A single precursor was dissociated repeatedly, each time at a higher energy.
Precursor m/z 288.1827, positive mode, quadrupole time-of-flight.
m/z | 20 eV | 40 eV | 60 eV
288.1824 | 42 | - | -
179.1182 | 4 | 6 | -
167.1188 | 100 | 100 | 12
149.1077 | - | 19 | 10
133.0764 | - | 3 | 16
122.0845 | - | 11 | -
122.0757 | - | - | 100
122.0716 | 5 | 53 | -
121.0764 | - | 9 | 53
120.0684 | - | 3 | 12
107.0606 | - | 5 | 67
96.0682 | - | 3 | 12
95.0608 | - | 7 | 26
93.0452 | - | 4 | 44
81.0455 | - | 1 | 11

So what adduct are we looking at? [M+H]+
Which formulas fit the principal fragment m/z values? 167.1188 C9H15N2O+, 149.1077 C9H13N2+, 133.0764 C8H9N2+, 122.0845 C7H10N2+, 122.0716 C6H8N3+, 121.0764 C7H9N2+, 120.0684 C7H8N2+, 107.0606 C6H7N2+
MolecularFormula: C15H21N5O
SMILES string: Cc1cnc(NCC2CCCOC2c2nccn2C)nc1
